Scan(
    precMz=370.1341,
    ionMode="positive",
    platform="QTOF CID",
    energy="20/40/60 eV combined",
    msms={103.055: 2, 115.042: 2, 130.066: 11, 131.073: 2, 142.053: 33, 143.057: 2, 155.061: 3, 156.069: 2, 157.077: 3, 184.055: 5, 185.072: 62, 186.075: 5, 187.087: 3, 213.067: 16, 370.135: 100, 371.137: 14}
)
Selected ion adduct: [M+H]+. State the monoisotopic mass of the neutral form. 369.1259. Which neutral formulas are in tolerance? C12H24ClF4N3OS (+0.9 ppm), C18H19N5O2S (+2.4 ppm), C12H24ClN5O4S (+8.3 ppm), C13H24ClN3O7 (-9.4 ppm); 93 CHNOPSFCl formulas within 10 ppm. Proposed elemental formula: C18H19N5O2S. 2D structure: Cc1ccc(-n2ccc(=O)c(C(=O)Nc3nnc(CC(C)C)s3)n2)cc1. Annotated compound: 1-(4-methylphenyl)-N-[5-(2-methylpropyl)-1,3,4-thiadiazol-2-yl]-4-oxo-1,4-dihydropyridazine-3-carboxamide.
